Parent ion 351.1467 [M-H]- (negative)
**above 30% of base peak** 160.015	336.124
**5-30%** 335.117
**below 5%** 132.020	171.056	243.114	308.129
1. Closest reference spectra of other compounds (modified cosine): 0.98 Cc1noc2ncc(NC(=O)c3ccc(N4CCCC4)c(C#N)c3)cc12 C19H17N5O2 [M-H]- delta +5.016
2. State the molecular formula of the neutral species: C19H20N4O3
3. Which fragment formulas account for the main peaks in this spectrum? 336.124 C18H16N4O3-, 335.117 C18H15N4O3-, 160.015 C7H2N3O2-
4. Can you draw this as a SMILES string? Cc1noc2ncc(NC(=O)c3ccc(N4CCC(O)CC4)cc3)cc12
5. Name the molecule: 4-(4-hydroxypiperidin-1-yl)-N-{3-methyl-[1,2]oxazolo[5,4-b]pyridin-5-yl}benzamide
6. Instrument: Bruker timsTOF Pro 2
7. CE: 40 eV
8. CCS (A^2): 196.9
